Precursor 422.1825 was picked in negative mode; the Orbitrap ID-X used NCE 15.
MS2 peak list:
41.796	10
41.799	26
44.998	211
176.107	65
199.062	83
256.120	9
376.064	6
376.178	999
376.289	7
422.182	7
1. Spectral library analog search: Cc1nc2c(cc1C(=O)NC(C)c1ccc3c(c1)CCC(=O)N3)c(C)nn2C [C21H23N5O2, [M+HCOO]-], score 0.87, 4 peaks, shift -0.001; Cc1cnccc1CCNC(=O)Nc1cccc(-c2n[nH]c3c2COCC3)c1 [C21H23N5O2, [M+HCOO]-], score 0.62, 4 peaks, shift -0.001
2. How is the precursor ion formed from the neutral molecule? [M+HCOO]-
3. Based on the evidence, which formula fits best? C21H23N5O2
4. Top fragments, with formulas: 376.178 C21H22N5O2-; 199.062 C10H7N4O-; 176.107 C11H14NO-
5. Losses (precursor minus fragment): CH2O2 (formic acid from the adduct) to 376.178
6. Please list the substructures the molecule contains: urea; benzene ring; pyridine; morpholine; imidazole
7. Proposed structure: CC1CN(C(=O)NCc2ccc(-n3ccnc3)nc2)CC(c2ccccc2)O1
